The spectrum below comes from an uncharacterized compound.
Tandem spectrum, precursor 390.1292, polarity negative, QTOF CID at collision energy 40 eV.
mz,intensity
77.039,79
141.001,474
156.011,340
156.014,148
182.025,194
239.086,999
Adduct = [M-H]-
Formula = C19H22FN3O3S
Smiles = O=C(NCc1ccc(F)cc1)N1CCCN(S(=O)(=O)c2ccccc2)CC1
